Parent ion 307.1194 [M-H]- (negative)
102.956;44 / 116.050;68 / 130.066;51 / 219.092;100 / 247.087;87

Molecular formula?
C17H16N4O2
Exercise: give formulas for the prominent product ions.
116.050 C8H6N-
Deduced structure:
c1(-c2cn(CC(=O)Nc3ccccc3OC)nn2)ccccc1
Which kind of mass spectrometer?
Orbitrap ID-X
Which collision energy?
NCE 30%
